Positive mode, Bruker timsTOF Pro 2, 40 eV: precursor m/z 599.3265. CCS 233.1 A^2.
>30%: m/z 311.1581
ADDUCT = [2M+Na]+
FORMULA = C13H24N2O5
FRAGMENTS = 311.1581 C13H24N2NaO5+
